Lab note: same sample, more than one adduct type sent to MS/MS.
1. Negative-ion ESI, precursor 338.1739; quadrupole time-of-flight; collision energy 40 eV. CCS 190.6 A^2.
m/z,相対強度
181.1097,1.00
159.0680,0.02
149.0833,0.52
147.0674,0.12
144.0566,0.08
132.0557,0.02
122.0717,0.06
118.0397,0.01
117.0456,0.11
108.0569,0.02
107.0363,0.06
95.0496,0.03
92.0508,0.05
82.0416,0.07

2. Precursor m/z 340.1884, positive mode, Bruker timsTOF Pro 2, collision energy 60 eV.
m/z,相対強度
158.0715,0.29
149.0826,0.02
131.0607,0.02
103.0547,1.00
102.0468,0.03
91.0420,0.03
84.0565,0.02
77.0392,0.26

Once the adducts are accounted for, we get 339.1812 from 338.1739 as [M-H]-; 339.1811 from 340.1884 as [M+H]+.
- Best-fit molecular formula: C17H21N7O
- Main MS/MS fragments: from the [M+H]+ precursor, 158.0715 C9H8N3+; 77.0392 C6H5+
- Structure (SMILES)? COC1CC(c2nc(C)n[nH]2)N(Cc2cnn(-c3ccccc3)n2)C1
